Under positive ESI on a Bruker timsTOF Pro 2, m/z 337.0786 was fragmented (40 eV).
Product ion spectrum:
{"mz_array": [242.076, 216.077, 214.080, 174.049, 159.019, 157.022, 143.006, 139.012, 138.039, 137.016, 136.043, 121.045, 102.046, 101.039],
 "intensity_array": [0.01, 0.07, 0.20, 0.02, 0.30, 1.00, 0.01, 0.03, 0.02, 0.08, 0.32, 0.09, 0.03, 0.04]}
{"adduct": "[M+H]+", "formula": "C13H18ClFN2O3S", "smiles": "CC(C)(NS(C)(=O)=O)C(=O)NCCc1ccc(F)cc1Cl"}
